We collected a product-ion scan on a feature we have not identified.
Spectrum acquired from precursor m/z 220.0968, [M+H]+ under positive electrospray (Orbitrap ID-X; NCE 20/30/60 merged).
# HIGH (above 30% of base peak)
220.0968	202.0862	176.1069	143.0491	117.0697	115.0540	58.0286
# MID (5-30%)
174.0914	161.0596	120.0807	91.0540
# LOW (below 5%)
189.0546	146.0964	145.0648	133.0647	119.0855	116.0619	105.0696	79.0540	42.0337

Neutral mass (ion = [M+H]+): 220.0968 - 1.0073 = 219.0895 Da.
At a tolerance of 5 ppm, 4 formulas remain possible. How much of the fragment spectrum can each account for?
C12H13NO3 -0.1 ppm, 100%
C10H15F2NS +0.9 ppm, 8%
C7H14ClN5O +3.8 ppm, 17%
C6H14N5O2P +4.6 ppm, 47%
No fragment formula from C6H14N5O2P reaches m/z 174.0914, yet C12H13NO3 explains it as C11H12NO+.
Fragment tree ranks C12H13NO3 first (-0.1 ppm, RDBE 7).
Candidate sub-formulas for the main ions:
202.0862 C12H12NO2+, loss of water (H2O)
176.1069 C11H14NO+, loss of carbon dioxide (CO2)
174.0914 C11H12NO+, loss of formic acid (or H2O + CO) (CH2O2)
143.0491 C10H7O+, loss of C2H7NO2
117.0697 C9H9+, loss of C3H5NO3
115.0540 C9H7+, loss of C3H7NO3
58.0286 C2H4NO+, loss of C10H10O2
Best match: CN1C(=O)CC(C(=O)O)C1c1ccccc1 [C12H13NO3]
